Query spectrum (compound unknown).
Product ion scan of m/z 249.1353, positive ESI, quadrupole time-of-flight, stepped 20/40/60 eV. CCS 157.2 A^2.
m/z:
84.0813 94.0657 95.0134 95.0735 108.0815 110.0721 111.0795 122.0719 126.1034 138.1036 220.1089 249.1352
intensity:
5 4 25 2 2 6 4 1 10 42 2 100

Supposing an [M+H]+ ion, M works out to 249.1353 - 1.0073 = 248.1280 Da.
Only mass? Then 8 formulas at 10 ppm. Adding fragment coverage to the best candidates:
C9H17FN4O3 -1.8 ppm, 100%
C12H16N4O2 +2.8 ppm, 100%
C10H21N2O3P -3.9 ppm, 76%
C7H17ClN8 +6.3 ppm, 99%
Tie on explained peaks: C12H16N4O2 vs C9H17FN4O3. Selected C12H16N4O2 at +2.8 ppm, RDBE 7.
My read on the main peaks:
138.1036 C7H12N3+, loss of C5H5NO2
126.1034 C6H12N3+, loss of C6H5NO2
110.0721 C5H8N3+, loss of C7H9NO2
95.0134 C5H3O2+, loss of C7H14N4
Proposed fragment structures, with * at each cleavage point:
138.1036 *Cc1nnc(C(C)C)n1C
126.1034 *c1nnc(C(C)C)n1C
95.0134 *C(=O)c1ccco1
Taken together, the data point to o1cccc1C(=O)NCc1nnc(C(C)C)n1C (C12H16N4O2).
